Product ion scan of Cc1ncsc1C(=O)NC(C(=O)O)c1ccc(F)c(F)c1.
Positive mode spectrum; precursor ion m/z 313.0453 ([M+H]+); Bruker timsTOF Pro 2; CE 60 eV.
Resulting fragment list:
s (>30%):
70.9951; 73.0107; 98.0059; 100.0221; 113.0202; 126.0014; 168.0261
m (5-30%):
142.0472
Ion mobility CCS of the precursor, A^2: 173.5
